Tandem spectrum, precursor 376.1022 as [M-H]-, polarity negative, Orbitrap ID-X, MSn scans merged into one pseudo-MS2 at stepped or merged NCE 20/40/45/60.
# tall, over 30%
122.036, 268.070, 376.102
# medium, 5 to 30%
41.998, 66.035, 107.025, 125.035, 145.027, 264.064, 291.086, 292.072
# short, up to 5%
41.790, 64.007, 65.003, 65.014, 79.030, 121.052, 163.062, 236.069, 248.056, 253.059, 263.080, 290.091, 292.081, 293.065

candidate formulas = C9H18F3N7O4S (+0.4 ppm), C19H20FNO4S (-0.6 ppm), C17H14F3N5O2 (-1.3 ppm); 60 CHNOPSFCl formulas within 5 ppm
formula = C17H14F3N5O2
fragments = 268.070 C12H9F3N3O-; 145.027 C7H4F3-; 122.036 C5H4N3O-; 66.035 C4H4N-; 41.998 CNO-
smiles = FC(F)(F)c1cccc(C(=O)Nc2cc(C)nn2-c2nc(=O)cc(C)[nH]2)c1
